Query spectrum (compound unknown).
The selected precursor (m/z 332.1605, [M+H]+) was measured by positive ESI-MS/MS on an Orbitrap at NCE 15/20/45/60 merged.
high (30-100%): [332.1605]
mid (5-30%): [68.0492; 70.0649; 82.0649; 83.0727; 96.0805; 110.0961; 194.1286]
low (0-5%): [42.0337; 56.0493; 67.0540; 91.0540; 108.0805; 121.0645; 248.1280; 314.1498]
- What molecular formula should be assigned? C17H21N3O4
- Give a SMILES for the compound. c1ccc(OCCN2CCCC(c3nc(C)no3)C2)cc1C(=O)O
